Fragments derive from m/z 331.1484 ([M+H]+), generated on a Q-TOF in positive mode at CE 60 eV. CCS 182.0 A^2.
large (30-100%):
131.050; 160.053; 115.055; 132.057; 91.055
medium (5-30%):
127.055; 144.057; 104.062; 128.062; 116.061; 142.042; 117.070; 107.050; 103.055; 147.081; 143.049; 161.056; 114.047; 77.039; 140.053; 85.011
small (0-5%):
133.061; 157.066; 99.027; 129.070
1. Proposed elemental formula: C18H22N2O2S
2. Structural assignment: COc1ccccc1C1CC1C(=O)NCc1nc(C(C)C)cs1
